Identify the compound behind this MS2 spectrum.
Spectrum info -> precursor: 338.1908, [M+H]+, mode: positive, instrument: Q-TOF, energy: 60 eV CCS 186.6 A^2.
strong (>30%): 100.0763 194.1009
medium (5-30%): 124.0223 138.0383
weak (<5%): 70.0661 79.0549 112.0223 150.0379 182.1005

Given [M+H]+, one obtains M = 338.1908 - 1.0073 = 337.1835 Da.
28 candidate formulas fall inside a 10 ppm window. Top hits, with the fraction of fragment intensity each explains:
C17H27N3O2S +3.3 ppm, 99%
C10H24FN9OS +7.9 ppm, 98%
C14H23N7O3 -8.0 ppm, 91%
C22H27NS -8.6 ppm, 60%
Result: C17H27N3O2S (+3.3 ppm, RDBE 6). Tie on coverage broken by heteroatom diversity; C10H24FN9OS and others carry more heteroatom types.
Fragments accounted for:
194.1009 C11H16NS+, loss of C6H12N2O2
138.0383 C7H8NS+, loss of C10H20N2O2
124.0223 C6H6NS+, loss of C11H22N2O2
112.0223 C5H6NS+, loss of C12H22N2O2
100.0763 C5H10NO+, loss of C12H18N2OS; methylene-morpholinium
Spectrum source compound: O=C(CN1CCOCC1)NCCc1nc(C2CCCCC2)cs1, C17H27N3O2S.
